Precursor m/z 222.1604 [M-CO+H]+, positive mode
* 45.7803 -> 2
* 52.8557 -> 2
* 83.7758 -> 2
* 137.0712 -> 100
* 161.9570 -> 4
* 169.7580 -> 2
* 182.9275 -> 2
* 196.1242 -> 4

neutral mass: 249.1477
formula: C13H19N3O2
fragments: 137.0712 C7H9N2O+
smiles: CCCC1(C)C(=O)NCCN1C(=O)c1ccc[nH]1
instrument: Bruker timsTOF Pro 2
collision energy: 20 eV
ccs: 155.6
